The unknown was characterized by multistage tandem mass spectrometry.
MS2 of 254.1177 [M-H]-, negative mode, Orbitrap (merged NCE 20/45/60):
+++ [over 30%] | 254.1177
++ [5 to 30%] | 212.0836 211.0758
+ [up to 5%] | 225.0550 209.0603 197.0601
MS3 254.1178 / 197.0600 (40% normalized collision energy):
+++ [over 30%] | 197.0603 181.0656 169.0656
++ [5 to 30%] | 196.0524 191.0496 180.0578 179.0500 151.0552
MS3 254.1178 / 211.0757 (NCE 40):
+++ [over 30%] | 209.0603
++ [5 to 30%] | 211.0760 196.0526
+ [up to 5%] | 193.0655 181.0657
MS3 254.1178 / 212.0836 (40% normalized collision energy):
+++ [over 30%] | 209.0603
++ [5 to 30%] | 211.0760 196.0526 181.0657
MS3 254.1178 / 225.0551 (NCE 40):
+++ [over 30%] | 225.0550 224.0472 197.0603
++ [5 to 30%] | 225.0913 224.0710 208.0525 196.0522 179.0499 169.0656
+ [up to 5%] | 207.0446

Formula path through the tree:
C16H16NO2-, minus C3H7N gives C13H9O2-
C16H16NO2-, minus C2H5N gives C14H11O2-
C16H16NO2-, minus C2H4N gives C14H12O2-
1. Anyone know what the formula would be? C16H17NO2
2. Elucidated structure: Oc1cc2c(cc1O)C(c1ccccc1)CNCC2
